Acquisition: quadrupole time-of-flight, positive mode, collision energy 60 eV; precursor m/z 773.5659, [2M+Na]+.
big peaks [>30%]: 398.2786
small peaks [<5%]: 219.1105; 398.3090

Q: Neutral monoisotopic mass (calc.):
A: 375.2886
Q: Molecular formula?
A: C22H37N3O2
Q: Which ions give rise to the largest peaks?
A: 398.2786 C22H37N3NaO2+, 219.1105 C10H16N2NaO2+
Q: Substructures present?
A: amide, urea, piperidine
Q: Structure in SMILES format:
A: CC(C)C(=O)N1CCC(NC(=O)N(C)CC23CC4CC(CC(C4)C2)C3)CC1
